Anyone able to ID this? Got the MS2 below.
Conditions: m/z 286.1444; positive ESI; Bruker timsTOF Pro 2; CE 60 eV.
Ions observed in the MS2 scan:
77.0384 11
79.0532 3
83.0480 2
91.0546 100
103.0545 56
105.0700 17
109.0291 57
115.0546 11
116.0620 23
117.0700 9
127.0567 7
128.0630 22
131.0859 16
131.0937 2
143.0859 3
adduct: [M+H]+
neutral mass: 285.1365
precursor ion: C17H20NO3+
fragments: 109.0291 C6H5O2+, 103.0545 C8H7+, 91.0546 C7H7+
diagnostic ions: 77.0384 = phenyl
formula: C17H19NO3
rdbe: 9
groups: amide; benzene ring; furan
smiles: Cc1occc1C(=O)NC1(c2ccccc2)CCOCC1
